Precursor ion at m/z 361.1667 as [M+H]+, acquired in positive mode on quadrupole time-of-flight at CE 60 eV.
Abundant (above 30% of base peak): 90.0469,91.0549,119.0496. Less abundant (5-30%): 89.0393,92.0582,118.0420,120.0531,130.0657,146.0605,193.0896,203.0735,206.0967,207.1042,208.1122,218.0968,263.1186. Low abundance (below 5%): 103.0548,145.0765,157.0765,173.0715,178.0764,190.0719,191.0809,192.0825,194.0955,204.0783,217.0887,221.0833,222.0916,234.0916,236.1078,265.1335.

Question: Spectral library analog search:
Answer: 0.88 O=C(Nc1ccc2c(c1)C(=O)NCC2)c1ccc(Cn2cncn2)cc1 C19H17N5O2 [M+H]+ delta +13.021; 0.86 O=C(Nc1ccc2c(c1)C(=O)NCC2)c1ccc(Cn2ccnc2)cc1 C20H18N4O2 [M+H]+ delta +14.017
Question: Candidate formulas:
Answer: C14H26F2O8 (-0.4 ppm), C21H20N4O2 (+2.2 ppm), C13H24N6O4S (+4.0 ppm); 77 CHNOPSFCl formulas within 10 ppm
Question: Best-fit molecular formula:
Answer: C21H20N4O2
Question: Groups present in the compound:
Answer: amide; lactam; benzene ring; imidazole
Question: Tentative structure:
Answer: CN1CCc2ccc(NC(=O)c3ccc(Cn4ccnc4)cc3)cc2C1=O
